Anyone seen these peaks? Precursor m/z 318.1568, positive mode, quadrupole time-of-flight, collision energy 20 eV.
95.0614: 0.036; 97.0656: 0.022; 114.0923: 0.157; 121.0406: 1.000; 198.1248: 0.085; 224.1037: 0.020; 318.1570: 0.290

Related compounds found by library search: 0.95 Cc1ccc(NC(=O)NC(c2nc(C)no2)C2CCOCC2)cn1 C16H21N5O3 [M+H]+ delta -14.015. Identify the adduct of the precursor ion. [M+H]+. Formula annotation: C15H19N5O3. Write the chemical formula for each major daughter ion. 198.1248 C9H16N3O2+; 121.0406 C6H5N2O+; 114.0923 C6H12NO+; 95.0614 C5H7N2+. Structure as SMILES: Cc1noc(C(NC(=O)Nc2cccnc2)C2CCOCC2)n1. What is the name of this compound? 1-[(3-methyl-1,2,4-oxadiazol-5-yl)(oxan-4-yl)methyl]-3-(pyridin-3-yl)urea.
